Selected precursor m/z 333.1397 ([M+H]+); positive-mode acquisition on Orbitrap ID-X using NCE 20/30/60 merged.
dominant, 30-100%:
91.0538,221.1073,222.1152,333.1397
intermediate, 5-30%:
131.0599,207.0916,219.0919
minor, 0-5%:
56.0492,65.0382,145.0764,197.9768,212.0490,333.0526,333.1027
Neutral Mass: 332.1325
Precursor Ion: C21H18FN2O+
Fragments: 222.1152 C15H14N2+; 221.1073 C15H13N2+; 91.0538 C7H7+
Diagnostic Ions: 91.0538 = benzyl/tropylium
Formula: C21H17FN2O
Rdbe: 14
Groups: benzene ring, imidazole, aryl fluoride
Smiles: Fc1ccc(OCc2nc3ccccc3n2Cc2ccccc2)cc1
